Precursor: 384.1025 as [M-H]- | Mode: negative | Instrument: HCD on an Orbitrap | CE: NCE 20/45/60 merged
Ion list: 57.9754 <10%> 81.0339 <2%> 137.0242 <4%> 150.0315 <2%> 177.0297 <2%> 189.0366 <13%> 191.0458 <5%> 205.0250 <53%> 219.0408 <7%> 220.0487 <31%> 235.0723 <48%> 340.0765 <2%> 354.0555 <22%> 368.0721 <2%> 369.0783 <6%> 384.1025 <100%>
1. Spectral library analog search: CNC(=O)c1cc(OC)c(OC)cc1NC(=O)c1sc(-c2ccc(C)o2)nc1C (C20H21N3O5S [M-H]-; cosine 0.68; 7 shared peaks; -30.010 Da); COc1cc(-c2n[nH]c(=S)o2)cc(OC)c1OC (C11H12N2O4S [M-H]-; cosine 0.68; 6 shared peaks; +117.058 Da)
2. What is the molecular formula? C19H19N3O4S
3. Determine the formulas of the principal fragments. 369.0783 C18H15N3O4S-; 354.0555 C17H12N3O4S-; 189.0366 C9H7N3S-
4. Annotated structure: O(C)c1c(OC)cc(C(=O)Nc2nnc(Cc3ccccc3)s2)cc1OC
